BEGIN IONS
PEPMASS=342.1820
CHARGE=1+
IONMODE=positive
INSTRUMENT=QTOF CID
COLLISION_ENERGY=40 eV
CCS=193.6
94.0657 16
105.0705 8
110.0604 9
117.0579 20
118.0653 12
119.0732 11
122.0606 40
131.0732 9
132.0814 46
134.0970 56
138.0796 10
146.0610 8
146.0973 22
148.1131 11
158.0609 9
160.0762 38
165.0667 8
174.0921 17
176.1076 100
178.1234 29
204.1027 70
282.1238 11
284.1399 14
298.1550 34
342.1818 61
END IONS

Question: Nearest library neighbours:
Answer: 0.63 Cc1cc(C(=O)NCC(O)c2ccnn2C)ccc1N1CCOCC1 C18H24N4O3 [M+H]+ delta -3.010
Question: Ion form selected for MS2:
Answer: [M+H]+
Question: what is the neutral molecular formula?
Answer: C19H23N3O3
Question: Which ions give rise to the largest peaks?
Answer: 204.1027 C12H14NO2+, 176.1076 C11H14NO+, 134.0970 C9H12N+
Question: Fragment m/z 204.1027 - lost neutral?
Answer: C7H10N2O
Question: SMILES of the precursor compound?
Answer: COc1cc(CNC(=O)c2ccc(C)c(N3CCOCC3)c2)ccn1
